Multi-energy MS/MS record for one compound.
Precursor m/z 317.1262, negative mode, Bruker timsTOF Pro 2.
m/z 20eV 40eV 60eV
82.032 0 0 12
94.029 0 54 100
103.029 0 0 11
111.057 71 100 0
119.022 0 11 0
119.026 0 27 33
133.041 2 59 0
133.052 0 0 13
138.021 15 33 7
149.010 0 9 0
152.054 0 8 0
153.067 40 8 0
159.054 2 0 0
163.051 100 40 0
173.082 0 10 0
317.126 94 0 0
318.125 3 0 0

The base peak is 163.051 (C8H7N2O2-) when the collision energy is low and 94.029 (C5H4NO-) when it is high.
1. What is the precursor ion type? [M-H]-
2. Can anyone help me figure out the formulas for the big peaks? 163.051 C8H7N2O2-, 153.067 C7H9N2O2-, 133.041 C7H5N2O-, 119.026 C6H3N2O-, 111.057 C5H7N2O-, 103.029 C6H3N2-, 94.029 C5H4NO-, 82.032 C4H4NO-
3. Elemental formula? C15H18N4O4
4. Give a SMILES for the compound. o1c(C(C)C)nnc1C1CN(C(=O)c2ncccc2O)CCO1
5. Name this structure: 2-{2-[5-(propan-2-yl)-1,3,4-oxadiazol-2-yl]morpholine-4-carbonyl}pyridin-3-ol
